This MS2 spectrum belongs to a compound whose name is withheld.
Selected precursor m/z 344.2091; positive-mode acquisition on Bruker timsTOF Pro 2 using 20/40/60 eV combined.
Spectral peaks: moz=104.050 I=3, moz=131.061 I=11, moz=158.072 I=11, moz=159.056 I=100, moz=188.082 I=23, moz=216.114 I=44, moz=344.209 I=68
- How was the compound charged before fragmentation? [M+H]+
- Empirical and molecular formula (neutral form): C18H25N5O2
- Enter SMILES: Cc1ccn2cc(C(=O)NCCCN3CCC(C(N)=O)CC3)nc2c1
